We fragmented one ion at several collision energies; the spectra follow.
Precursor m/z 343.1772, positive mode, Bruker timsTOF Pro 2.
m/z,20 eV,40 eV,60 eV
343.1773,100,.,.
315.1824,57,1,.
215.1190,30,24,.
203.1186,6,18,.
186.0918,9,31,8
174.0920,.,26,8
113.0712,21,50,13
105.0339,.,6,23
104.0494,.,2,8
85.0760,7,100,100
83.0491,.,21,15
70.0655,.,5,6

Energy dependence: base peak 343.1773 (C18H23N4O3+) at low CE -> 85.0760 (C4H9N2+) at high CE.
{"adduct": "[M+H]+", "fragments": "315.1824 C17H23N4O2+; 215.1190 C13H15N2O+; 203.1186 C12H15N2O+; 186.0918 C12H12NO+; 174.0920 C11H12NO+; 113.0712 C5H9N2O+; 85.0760 C4H9N2+; 83.0491 C5H7O+", "formula": "C18H22N4O3", "smiles": "C1CN(CC(=O)NCCc2nc(-c3ccccc3)oc2C)CC(=O)N1"}
